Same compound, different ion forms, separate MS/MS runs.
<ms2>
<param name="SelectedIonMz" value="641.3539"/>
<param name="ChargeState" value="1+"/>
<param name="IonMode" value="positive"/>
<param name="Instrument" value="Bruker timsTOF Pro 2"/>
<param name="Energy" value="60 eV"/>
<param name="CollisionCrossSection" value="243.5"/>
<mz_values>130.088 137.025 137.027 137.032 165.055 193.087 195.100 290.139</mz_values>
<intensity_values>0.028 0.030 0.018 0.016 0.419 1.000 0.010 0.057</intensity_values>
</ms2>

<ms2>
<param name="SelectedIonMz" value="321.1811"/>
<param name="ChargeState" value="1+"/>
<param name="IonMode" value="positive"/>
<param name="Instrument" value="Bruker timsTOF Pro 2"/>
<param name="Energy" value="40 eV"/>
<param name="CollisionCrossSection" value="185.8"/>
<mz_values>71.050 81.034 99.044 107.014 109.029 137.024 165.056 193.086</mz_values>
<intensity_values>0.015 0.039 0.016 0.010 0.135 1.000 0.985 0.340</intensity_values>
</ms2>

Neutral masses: 320.1733 from 641.3539 as [2M+H]+, 320.1738 from 321.1811 as [M+H]+.
1. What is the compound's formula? C17H24N2O4
2. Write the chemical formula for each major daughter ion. from the [M+H]+ precursor, 193.086 C11H13O3+, 165.056 C9H9O3+, 109.029 C6H5O2+, 81.034 C5H5O+
3. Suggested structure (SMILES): CCOc1ccc(C(=O)NC2CCC(=O)N(C)C2)cc1OCC
